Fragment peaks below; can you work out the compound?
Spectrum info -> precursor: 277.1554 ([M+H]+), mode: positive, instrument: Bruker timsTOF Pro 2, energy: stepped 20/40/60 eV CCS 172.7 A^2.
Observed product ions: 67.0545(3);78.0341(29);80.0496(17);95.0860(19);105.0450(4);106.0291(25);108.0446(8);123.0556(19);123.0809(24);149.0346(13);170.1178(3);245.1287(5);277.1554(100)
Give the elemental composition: C15H20N2O3. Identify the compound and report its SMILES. COC(=O)C1CCCCCC1NC(=O)c1cccnc1.
